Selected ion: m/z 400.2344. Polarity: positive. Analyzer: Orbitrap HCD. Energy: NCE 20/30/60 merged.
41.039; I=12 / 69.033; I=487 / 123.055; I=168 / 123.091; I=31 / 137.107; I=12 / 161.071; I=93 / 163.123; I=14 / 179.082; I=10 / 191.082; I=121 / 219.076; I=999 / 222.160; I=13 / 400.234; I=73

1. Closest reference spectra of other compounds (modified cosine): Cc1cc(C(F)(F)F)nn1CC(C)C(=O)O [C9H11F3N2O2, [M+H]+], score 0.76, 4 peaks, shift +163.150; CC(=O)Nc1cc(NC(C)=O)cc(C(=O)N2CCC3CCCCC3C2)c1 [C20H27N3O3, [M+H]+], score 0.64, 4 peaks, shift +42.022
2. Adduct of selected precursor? [M+H]+
3. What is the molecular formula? C21H29N5O3
4. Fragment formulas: 219.076 C11H11N2O3+, 191.082 C10H11N2O2+, 161.071 C9H9N2O+, 123.091 C7H11N2+, 123.055 C6H7N2O+, 69.033 C4H5O+
5. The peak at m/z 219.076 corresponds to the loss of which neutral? C10H19N3
6. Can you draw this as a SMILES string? c1(C)c(CCCN(C)C(=O)COc2ccc(NC(=O)C3CC3)cn2)c(C)nn1C
7. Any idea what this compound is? N-[6-({METHYL[3-(1,3,5-TRIMETHYL-1H-PYRAZOL-4-YL)PROPYL]CARBAMOYL}METHOXY)PYRIDIN-3-YL]CYCLOPROPANECARBOXAMIDE
